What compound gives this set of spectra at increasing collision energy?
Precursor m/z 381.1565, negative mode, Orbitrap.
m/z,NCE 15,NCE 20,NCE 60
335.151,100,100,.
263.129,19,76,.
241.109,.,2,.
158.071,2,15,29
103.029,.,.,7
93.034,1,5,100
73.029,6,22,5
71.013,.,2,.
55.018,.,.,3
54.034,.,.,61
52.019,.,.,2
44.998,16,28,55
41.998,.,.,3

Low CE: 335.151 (C19H19N4O2-) most intense. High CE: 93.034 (C6H5O-) most intense.
ADDUCT	[M+HCOO]-
FORMULA	C19H20N4O2
SMILES	CC(Oc1ccccc1)C(=O)NCc1cc(-c2ccncc2)nn1C
